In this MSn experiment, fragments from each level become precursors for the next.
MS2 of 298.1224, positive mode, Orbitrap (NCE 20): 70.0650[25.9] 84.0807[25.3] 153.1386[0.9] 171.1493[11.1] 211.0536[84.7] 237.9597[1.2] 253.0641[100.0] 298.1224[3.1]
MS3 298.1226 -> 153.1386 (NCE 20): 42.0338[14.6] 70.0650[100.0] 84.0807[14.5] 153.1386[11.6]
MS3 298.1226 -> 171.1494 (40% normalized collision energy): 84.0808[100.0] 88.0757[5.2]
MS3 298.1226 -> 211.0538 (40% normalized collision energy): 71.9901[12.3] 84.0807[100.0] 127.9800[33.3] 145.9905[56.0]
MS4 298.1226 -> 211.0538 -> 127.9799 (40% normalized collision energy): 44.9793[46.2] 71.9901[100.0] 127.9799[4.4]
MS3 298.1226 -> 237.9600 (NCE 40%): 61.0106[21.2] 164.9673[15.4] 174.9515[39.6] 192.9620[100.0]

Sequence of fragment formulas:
C13H20N3O3S+ -(C4H3NO3S)-> C9H17N2+
C13H20N3O3S+ -(C4HNO2S)-> C9H19N2O+
C13H20N3O3S+ -(C4H9NO)-> C9H11N2O2S+ -(C5H9N)-> C4H2NO2S+
Which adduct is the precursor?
[M+H]+
Write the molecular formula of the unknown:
C13H19N3O3S
Structure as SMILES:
c1(=O)[nH]c(C(=O)N2CCCCC2CC(=O)NCC)cs1
